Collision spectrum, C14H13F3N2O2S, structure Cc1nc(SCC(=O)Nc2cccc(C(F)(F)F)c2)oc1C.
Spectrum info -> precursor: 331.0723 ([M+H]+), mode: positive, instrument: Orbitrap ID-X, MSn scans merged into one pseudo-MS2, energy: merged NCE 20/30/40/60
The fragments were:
170.0270:999[C7H8NO2S+] 142.0320:507[C6H8NOS+] 331.0723:387[C14H14F3N2O2S+] 82.0649:340 100.0213:327[C4H6NS+] 55.0541:289 128.0162:180[C5H6NOS+] 71.9901:119[C2H2NS+] 130.0320:96[C5H8NOS+] 43.0178:78[C2H3O+] 237.9863:73 59.9901:55[CH2NS+]
